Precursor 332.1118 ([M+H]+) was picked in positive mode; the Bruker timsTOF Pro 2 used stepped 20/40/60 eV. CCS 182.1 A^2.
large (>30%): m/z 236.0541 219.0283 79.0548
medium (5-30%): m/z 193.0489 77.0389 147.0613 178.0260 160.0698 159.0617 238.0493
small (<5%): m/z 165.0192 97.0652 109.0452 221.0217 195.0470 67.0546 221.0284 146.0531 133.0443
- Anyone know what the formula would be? C18H18FNO2S
- Structural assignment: Cc1sc(C(=O)NC2C=CC(CO)C2)cc1-c1ccc(F)cc1
